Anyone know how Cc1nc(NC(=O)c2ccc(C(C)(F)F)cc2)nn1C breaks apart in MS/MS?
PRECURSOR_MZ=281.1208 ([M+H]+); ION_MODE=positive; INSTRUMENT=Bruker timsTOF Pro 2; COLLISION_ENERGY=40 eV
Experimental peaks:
  263.111   100% [C13H13F2N4+]
  169.048   31% [C9H7F2O+]
  243.105   30%
  141.052   18% [C8H7F2+]
  101.039   4%
  168.063   4% [C9H8F2N+]
  121.046   4%
  248.087   3% [C12H10F2N4+]
CCS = 166.5
